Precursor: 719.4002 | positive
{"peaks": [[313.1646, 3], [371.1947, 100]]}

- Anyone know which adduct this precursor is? [2M+Na]+
- Suggest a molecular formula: C19H28N2O4
- What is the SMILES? COc1ccc(NC(=O)CC(C)C2CCCCC2)cc1OCC(N)=O
- Give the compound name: N-[3-(carbamoylmethoxy)-4-methoxyphenyl]-3-cyclohexylbutanamide
- Which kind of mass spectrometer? Bruker timsTOF Pro 2
- Collision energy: 60 eV
- Collision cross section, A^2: 270.7
